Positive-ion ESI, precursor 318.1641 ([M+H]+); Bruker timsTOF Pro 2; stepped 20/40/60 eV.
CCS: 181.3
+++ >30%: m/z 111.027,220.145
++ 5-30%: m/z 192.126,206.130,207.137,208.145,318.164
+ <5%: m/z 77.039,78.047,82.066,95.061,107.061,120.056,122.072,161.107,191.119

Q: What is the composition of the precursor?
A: C17H24N3OS+
Q: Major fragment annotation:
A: 220.145 C12H18N3O+; 208.145 C11H18N3O+; 207.137 C11H17N3O+; 206.130 C11H16N3O+; 192.126 C11H16N2O+; 161.107 C10H13N2+; 111.027 C6H7S+; 107.061 C6H7N2+
Q: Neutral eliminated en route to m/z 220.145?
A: C5H6S
Q: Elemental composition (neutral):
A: C17H23N3OS
Q: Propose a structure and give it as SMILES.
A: Cc1ccc(CNc2ccc(N3CCC(CO)CC3)cn2)s1
